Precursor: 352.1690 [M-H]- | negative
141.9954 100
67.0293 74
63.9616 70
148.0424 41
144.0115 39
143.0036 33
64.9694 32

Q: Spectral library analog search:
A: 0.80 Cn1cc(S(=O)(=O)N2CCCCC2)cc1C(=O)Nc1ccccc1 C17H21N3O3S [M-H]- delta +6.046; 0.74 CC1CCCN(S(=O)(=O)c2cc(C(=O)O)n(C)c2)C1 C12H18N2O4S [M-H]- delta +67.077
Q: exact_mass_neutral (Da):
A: 353.1773
Q: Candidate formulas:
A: C15H29F2N3S2 (-2.3 ppm), C17H27N3O3S (-2.9 ppm), C15H26F3N3OS (+4.0 ppm), C13H23N9OS (+4.7 ppm); 23 CHNOPSFCl formulas within 5 ppm
Q: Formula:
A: C17H27N3O3S
Q: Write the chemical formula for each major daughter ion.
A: 148.0424 C5H10NO2S-; 144.0115 C5H6NO2S-; 143.0036 C5H5NO2S-; 141.9954 C5H4NO2S-; 64.9694 HO2S-; 63.9616 O2S-
Q: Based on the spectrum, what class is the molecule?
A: Organic acids and derivatives > Carboxylic acids and derivatives > Carboxylic acid derivatives
Q: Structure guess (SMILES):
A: Cn1cc(S(=O)(=O)N2CCCCC2)cc1C(=O)NC1CCCCC1
Q: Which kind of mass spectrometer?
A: Orbitrap ID-X
Q: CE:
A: NCE 60
